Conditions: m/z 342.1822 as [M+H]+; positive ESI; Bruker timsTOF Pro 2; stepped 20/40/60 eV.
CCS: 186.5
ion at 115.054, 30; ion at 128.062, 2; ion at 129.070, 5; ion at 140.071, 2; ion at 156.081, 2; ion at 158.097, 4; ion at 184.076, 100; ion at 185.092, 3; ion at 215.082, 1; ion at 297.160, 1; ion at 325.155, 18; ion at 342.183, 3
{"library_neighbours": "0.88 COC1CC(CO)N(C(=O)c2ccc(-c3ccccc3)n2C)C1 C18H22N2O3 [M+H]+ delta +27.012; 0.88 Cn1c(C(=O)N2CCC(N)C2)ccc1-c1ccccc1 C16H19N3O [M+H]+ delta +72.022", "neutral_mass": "341.1739", "candidate_formulas": "C16H30ClF2NS (-1.9 ppm), C19H23N3O3 (+2.9 ppm), C16H27ClF3NO (+4.7 ppm); 41 CHNOPSFCl formulas within 10 ppm", "formula": "C19H23N3O3", "fragments": "325.155 C19H21N2O3+, 184.076 C12H10NO+, 158.097 C11H12N+", "smiles": "Cn1c(C(=O)NCC2(C(N)=O)CCOCC2)ccc1-c1ccccc1", "name": "N-[(4-carbamoyloxan-4-yl)methyl]-1-methyl-5-phenyl-1H-pyrrole-2-carboxamide"}
